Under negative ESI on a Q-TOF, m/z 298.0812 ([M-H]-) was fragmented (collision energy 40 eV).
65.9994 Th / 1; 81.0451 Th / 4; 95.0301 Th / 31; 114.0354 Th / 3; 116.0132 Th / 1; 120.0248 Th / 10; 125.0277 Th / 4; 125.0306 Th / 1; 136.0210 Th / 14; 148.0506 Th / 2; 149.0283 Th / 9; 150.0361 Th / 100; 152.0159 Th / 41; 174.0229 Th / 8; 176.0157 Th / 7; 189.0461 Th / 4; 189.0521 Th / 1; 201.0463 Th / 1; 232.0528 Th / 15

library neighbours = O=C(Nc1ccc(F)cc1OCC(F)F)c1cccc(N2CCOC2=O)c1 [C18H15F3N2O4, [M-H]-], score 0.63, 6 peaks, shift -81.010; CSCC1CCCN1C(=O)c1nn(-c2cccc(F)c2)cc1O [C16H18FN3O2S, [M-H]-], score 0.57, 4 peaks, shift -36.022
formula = C13H12F3N3O2
precursor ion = C13H11F3N3O2-
fragments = 232.0528 C11H7FN3O2-, 176.0157 C9H3FNO2-, 152.0159 C7H3FNO2-, 150.0361 C8H5FNO-, 149.0283 C8H4FNO-, 136.0210 C7H3FNO-, 120.0248 C7H3FN-, 95.0301 C6H4F-
smiles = Cn1cc(C(=O)Nc2ccc(F)cc2OCC(F)F)cn1
